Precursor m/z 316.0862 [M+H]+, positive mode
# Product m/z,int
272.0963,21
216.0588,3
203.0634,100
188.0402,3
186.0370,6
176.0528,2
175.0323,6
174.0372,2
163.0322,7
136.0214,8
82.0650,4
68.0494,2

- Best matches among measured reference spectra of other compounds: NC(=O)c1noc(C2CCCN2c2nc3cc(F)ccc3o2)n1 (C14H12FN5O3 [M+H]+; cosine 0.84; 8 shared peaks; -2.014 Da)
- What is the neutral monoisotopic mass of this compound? 315.0790
- Give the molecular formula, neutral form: C14H13N5O2S
- Precursor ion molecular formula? C14H14N5O2S+
- rdbe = 11
- Output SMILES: O=C(O)c1cn(C2CCN(c3nc4ccccc4s3)C2)nn1
- Instrument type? Orbitrap ID-X
- Which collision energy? 20% (normalized)
